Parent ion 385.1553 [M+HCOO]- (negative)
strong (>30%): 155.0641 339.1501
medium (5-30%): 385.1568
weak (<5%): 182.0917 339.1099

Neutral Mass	340.1569
Formula	C15H24N4O3S
Fragments	339.1501 C15H23N4O3S-, 155.0641 C7H11N2S-
Smiles	CCc1nc(C(C)NC(=O)NC2CCN(C(=O)OC)CC2)cs1
Name	methyl 4-({[1-(2-ethyl-1,3-thiazol-4-yl)ethyl]carbamoyl}amino)piperidine-1-carboxylate
Instrument	Bruker timsTOF Pro 2
Collision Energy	20/40/60 eV combined
Ccs	201.9
